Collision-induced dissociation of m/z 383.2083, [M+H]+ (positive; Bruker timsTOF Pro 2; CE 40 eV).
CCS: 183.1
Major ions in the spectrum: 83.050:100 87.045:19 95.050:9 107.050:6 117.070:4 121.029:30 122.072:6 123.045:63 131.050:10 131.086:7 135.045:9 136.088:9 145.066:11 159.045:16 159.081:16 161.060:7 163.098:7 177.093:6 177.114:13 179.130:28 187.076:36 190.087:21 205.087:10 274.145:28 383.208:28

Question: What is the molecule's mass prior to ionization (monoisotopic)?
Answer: 382.2005
Question: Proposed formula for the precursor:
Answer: C21H27N4O3+
Question: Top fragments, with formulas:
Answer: 274.145 C16H20NO3+, 190.087 C11H12NO2+, 187.076 C12H11O2+, 179.130 C9H15N4+, 123.045 C7H7O2+, 121.029 C7H5O2+, 87.045 C4H7O2+, 83.050 C5H7O+
Question: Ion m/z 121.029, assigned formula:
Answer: C7H5O2+
Question: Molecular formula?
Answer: C21H26N4O3
Question: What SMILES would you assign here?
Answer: Cc1nccc(N2CCN(C(=O)c3ccccc3OCC3CCCO3)CC2)n1
Question: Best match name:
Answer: 2-methyl-4-(4-{2-[(oxolan-2-yl)methoxy]benzoyl}piperazin-1-yl)pyrimidine
